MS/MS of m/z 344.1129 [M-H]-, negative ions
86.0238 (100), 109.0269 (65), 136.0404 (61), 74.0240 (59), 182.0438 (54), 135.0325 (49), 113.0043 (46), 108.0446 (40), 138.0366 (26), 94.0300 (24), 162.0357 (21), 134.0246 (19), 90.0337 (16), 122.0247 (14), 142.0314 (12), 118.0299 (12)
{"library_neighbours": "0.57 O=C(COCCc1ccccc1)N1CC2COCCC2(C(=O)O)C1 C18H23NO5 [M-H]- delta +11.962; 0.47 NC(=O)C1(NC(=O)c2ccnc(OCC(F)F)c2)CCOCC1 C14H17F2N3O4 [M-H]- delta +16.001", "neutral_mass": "345.1188", "candidate_formulas": "C12H20FN7S2 (-1.1 ppm), C9H18F3N7O2S (+2.0 ppm), C16H18F3NO4 (+4.0 ppm), C22H19NOS (+4.2 ppm), C10H17FN9O2P (-7.3 ppm); 68 CHNOPSFCl formulas within 10 ppm", "formula": "C16H18F3NO4", "fragments": "182.0438 C6H7F3NO2-; 136.0404 C7H6NO2-; 135.0325 C7H5NO2-; 113.0043 C5H2FO2-; 109.0269 C4H4F3-; 108.0446 C6H6NO-; 86.0238 C3H4NO2-; 74.0240 C2H4NO2-", "smiles": "O=C(O)C1CN(C(=O)COCCc2ccccc2)CC1C(F)(F)F", "instrument": "Bruker timsTOF Pro 2", "collision_energy": "40 eV", "ccs": "185.0"}
